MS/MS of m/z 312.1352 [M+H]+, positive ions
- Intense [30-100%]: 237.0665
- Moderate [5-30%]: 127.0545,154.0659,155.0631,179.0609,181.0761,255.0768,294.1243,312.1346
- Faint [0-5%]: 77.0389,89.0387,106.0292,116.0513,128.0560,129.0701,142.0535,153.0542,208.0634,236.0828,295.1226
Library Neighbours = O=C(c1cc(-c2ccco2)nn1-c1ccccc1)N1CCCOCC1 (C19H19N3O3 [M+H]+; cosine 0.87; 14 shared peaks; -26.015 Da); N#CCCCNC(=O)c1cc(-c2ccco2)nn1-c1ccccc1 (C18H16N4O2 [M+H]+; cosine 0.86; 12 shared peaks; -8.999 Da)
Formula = C17H17N3O3
Fragments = 294.1243 C17H16N3O2+, 237.0665 C14H9N2O2+, 236.0828 C14H10N3O+, 181.0761 C12H9N2+, 179.0609 C12H7N2+
Smiles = CC(CO)NC(=O)c1cc(-c2ccco2)nn1-c1ccccc1
Name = 3-(furan-2-yl)-N-[(2S)-1-hydroxypropan-2-yl]-1-phenyl-1H-pyrazole-5-carboxamide
Instrument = Bruker timsTOF Pro 2
Collision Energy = 20/40/60 eV combined
Ccs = 177.1
